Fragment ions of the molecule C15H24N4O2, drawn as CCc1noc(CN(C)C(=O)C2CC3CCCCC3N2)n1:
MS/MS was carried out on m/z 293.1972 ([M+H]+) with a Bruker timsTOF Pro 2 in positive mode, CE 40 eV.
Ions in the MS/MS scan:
79.0550 [6](C6H7+) 81.0706 [20](C6H9+) 107.0861 [4](C8H11+) 124.1127 [100](C8H14N+)
